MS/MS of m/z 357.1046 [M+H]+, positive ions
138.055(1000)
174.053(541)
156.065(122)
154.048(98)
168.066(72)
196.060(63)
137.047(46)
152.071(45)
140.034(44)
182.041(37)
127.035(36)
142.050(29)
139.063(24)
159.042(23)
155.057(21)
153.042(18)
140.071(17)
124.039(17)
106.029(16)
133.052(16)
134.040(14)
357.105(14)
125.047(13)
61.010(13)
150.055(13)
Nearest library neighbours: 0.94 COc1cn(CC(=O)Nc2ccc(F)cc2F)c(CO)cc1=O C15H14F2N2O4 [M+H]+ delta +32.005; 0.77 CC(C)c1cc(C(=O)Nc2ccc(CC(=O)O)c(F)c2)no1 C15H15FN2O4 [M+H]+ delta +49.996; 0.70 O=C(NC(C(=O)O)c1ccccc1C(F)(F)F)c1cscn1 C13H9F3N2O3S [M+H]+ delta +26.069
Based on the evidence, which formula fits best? C16H15F3N2O4
Detected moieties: amide, alcohol, methoxy, benzene ring, pyridine, trifluoromethyl
2D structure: COc1cn(CC(=O)Nc2cccc(C(F)(F)F)c2)c(CO)cc1=O
Instrument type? Orbitrap ID-X
Energy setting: NCE 60
